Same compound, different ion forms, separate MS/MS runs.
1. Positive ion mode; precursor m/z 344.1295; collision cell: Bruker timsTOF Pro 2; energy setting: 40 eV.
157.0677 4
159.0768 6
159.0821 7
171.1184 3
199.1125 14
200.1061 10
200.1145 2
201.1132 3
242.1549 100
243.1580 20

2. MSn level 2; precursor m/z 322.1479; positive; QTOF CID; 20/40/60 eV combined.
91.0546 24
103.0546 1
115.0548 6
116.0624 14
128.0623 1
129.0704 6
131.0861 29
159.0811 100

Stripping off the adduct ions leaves 321.1403 from 344.1295 as [M+Na]+, 321.1406 from 322.1479 as [M+H]+.
Candidate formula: C17H23NO3S
Write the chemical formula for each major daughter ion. from the [M+Na]+ precursor, 242.1549 C16H20NO+; 200.1061 C13H14NO+
Molecular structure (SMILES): Cc1ccc(C(=O)N(CCS(C)(=O)=O)C2CC2)c2c1CCC2
